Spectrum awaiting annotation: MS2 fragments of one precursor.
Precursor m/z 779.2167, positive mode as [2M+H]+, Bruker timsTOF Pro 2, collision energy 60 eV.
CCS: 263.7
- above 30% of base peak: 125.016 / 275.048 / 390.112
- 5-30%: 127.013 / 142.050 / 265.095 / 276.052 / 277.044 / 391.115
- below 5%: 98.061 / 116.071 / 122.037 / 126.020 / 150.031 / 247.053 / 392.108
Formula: C20H20ClNO5
Smiles: COc1cc(C(=O)N2CCC(C(=O)O)C2)ccc1OCc1ccc(Cl)cc1
